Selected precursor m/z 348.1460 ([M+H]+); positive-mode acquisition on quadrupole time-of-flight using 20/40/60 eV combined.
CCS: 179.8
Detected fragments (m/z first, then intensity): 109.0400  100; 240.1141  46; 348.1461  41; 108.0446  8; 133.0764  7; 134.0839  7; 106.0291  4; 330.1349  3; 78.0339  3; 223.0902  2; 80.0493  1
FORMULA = C19H17N5O2
SMILES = Cc1cc(C(=O)Nc2ccc3c(c2)CCN3C(=O)c2cccnc2)[nH]n1
